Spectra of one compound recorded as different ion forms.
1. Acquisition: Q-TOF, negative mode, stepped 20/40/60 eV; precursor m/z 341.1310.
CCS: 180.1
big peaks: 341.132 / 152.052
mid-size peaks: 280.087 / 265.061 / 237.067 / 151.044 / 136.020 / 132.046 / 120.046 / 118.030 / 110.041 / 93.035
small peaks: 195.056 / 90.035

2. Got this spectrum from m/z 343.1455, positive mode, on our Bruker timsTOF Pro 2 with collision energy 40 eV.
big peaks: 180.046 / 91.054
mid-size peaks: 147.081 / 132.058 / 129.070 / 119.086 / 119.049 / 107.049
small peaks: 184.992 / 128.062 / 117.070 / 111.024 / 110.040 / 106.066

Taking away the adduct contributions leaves 342.1383 from 341.1310 as [M-H]-; 342.1382 from 343.1455 as [M+H]+.
FORMULA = C19H19FN2O3
FRAGMENTS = from the [M-H]- precursor, 280.087 C16H12N2O3-, 152.052 C8H7FNO-, 132.046 C8H6NO-, 120.046 C7H6NO-, 110.041 C6H5FN-
SMILES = C=CCOc1ccccc1CNC(=O)c1cc(NC(C)=O)ccc1F
